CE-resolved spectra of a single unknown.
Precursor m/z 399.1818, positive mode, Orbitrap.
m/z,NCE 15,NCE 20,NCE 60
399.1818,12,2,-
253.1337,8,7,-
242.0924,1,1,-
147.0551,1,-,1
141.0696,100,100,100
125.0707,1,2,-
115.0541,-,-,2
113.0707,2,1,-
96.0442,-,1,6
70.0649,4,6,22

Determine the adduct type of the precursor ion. [M+H]+
Peak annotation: 141.0696 C11H9+, 70.0649 C4H8N+
Formula: C24H22N4O2
Can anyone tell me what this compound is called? N-[(naphthalen-1-yl)methyl]-3-(quinoxalin-2-yloxy)pyrrolidine-1-carboxamide
Which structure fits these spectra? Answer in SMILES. O=C(NCc1cccc2ccccc12)N1CCC(Oc2cnc3ccccc3n2)C1
